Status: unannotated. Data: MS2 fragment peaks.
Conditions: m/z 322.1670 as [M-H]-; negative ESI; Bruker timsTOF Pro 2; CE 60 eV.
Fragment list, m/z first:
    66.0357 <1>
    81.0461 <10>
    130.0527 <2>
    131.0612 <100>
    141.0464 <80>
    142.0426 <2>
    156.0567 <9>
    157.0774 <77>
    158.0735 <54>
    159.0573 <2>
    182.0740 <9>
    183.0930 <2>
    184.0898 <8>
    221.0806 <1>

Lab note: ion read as [M-H]-, so M = 322.1670 + 1.0073 = 323.1743 Da.
Q: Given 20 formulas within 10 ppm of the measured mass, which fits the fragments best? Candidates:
C18H21N5O -1.0 ppm, 100%
C15H22FN5O2 -4.6 ppm, 100%
C16H26N3O2P -6.1 ppm, 100%
C17H26ClN3O -6.7 ppm, 75%
Result: C18H21N5O (-1.0 ppm, RDBE 11). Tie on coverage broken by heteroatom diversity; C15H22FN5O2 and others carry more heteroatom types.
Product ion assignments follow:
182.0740 C11H8N3-, loss of C7H12N2O
158.0735 C9H8N3-, loss of C9H12N2O
157.0774 C10H9N2-, loss of C8H11N3O
156.0567 C9H6N3-, loss of C9H14N2O
141.0464 C9H5N2-, loss of C9H15N3O
131.0612 C8H7N2-, loss of C10H13N3O
81.0461 C4H5N2-, loss of C14H15N3O
Structural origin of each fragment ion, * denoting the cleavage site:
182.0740 *CC(*)Nc1ncnc2c(C)cccc12
158.0735 *Nc1ncnc2c(C)cccc12
156.0567 *Nc1ncnc2c(C)cccc12
141.0464 *c1ncnc2c(C)cccc12
Identified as n1cc(C2OCCCC2Nc2ncnc3c(C)cccc23)cn1C (molecular formula C18H21N5O).
